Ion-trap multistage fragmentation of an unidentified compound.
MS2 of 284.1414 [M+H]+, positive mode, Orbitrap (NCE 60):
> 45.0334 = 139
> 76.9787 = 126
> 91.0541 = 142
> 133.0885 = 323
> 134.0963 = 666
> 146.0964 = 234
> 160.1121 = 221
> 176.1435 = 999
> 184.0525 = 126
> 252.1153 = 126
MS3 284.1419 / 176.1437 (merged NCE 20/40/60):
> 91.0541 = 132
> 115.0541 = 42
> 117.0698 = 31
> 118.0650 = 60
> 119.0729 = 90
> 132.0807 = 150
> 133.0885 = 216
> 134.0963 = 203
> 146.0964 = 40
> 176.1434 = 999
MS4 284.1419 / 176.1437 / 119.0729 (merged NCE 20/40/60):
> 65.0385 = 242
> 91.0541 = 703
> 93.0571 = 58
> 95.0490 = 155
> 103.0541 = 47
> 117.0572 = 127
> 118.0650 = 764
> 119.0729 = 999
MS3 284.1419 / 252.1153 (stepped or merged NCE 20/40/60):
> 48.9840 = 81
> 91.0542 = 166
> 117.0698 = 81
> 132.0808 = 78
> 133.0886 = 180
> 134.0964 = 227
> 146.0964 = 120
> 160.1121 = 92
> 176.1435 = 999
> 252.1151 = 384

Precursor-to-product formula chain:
C15H23ClNO2+, minus C3H5ClO2 gives C12H18N+
C15H23ClNO2+, minus CH4O gives C14H19ClNO+
Assigned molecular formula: C15H22ClNO2
Annotated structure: CCc1cccc(C)c1N(C(=O)CCl)C(C)COC
Assigned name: Metolachlor
